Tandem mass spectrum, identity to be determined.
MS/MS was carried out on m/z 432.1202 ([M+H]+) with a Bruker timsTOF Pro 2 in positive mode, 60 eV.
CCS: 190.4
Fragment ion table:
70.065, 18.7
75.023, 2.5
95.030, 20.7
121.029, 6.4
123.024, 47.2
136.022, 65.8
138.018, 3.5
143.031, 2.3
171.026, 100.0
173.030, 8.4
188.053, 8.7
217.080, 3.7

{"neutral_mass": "431.1115", "precursor_ion": "C21H20F2N3O3S+", "fragments": "188.053 C11H10NS+, 171.026 C11H7S+, 136.022 C7H6NS+, 123.024 C7H4FO+, 121.029 C7H5O2+, 95.030 C6H4F+, 70.065 C4H8N+", "diagnostic_ions": "70.065 = pyrrolinium (proline/pyrrolidine immonium)", "formula": "C21H19F2N3O3S", "rdbe": "13", "groups": "amide; benzene ring; pyrrolidine; thiazole", "smiles": "O=C(NCC(=O)N1CCCC1c1nc2ccccc2s1)c1ccccc1OC(F)F"}
